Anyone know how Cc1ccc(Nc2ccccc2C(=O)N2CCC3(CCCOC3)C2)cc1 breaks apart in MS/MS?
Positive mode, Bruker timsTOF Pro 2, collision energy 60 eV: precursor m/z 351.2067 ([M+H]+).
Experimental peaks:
Peak         Product m/z  Rel. Int.
1            166.066      0.04
2            167.074      0.41
3            180.081      0.06
4            181.088      0.03
5            195.069      1.00
6            208.076      0.06
7            209.084      0.12
8            210.092      0.75
CCS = 184.5
